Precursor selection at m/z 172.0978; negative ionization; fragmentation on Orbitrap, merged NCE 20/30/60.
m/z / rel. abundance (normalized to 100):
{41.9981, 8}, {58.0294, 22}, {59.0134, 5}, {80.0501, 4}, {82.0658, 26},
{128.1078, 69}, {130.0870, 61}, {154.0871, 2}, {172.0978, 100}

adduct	[M-H]-
neutral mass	173.1052
candidate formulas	C8H15NO3 (-0.7 ppm)
formula	C8H15NO3
precursor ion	C8H14NO3-
neutral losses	C2H2O (ketene) to 130.0870; CO2 (carbon dioxide) to 128.1078
diagnostic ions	59.0134 = acetate or sugar cross-ring ion; 41.9981 = cyanate
rdbe	2
class	Fatty acids and conjugates
smiles	CC(=O)NCCCCCC(=O)O
name	6-Acetamidohexanoic acid
